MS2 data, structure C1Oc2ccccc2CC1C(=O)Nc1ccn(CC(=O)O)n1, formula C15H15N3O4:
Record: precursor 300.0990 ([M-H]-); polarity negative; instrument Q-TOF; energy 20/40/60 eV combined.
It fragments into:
133.066:100[C9H9O-] 176.072:89[C10H10NO2-] 300.098:10[C15H14N3O4-] 146.061:8[C9H8NO-] 158.061:3[C10H8NO-]
CCS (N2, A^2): 177.1
